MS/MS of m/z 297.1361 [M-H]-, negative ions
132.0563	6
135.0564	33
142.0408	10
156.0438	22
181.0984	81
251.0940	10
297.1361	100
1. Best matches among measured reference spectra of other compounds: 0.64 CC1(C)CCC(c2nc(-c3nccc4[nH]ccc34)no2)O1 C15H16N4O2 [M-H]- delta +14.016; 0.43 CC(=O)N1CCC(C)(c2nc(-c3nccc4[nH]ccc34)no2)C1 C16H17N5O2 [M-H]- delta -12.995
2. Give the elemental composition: C16H18N4O2
3. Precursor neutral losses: C2H6O (ethanol) to 251.0940
4. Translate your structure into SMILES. CCOC1(c2nc(-c3nccc4[nH]ccc34)no2)CCCC1
5. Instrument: Bruker timsTOF Pro 2
6. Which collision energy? 20/40/60 eV combined
7. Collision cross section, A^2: 177.3
